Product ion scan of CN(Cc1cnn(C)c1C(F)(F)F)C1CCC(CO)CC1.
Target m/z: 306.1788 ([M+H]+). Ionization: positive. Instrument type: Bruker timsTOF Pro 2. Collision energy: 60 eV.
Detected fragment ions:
n,mz,Rel. Int.,ion
1,110.022,7,
2,113.052,2,
3,131.042,3,
4,134.022,8,C5H3F3N+
5,163.049,100,C6H6F3N2+
